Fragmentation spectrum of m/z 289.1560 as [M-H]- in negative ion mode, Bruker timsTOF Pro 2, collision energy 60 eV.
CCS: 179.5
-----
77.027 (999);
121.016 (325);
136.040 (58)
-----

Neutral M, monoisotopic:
290.1630
Possible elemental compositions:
C16H22N2O3 (+0.8 ppm), C11H23ClN6O (+3.8 ppm), C10H23N6O2P (+4.4 ppm), C16H25ClF2 (+6.9 ppm), C14H21F3N2O (+9.2 ppm); 14 CHNOPSFCl formulas within 10 ppm
Which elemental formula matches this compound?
C16H22N2O3
Q: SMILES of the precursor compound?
COC(=O)c1cncc(C(=O)NCC2C(C)(C)C2(C)C)c1
